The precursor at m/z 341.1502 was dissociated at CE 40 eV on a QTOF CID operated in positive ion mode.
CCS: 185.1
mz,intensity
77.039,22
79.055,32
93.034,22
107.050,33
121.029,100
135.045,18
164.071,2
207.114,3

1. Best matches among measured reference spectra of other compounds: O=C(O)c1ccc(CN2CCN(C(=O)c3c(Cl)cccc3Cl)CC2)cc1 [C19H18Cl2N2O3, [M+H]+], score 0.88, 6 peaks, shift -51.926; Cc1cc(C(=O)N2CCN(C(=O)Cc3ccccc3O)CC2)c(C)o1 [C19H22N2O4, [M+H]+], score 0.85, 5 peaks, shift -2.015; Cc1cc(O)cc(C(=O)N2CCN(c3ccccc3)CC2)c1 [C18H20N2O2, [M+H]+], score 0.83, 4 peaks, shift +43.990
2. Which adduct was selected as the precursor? [M+H]+
3. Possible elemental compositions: C19H20N2O4 (+1.8 ppm), C9H22Cl2N10 (+6.8 ppm), C19H23ClF2O (+7.0 ppm), C13H25ClN2O6 (+8.3 ppm); 60 CHNOPSFCl formulas within 10 ppm
4. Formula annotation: C19H20N2O4
5. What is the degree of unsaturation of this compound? 11
6. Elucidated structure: O=C(c1cccc(O)c1)N1CCN(C(=O)C2CC2c2ccco2)CC1
